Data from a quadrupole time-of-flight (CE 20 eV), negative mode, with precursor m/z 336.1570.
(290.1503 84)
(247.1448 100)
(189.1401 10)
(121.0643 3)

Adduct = [M+HCOO]-
Neutral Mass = 291.1583
Formula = C15H21N3O3
Fragments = 290.1503 C15H20N3O3-; 247.1448 C14H19N2O2-; 189.1401 C12H17N2-
Rdbe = 7
Smiles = CCc1ccc(OCC(=O)NC2CCN(C(N)=O)C2)cc1
Name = 3-[2-(4-ethylphenoxy)acetamido]pyrrolidine-1-carboxamide
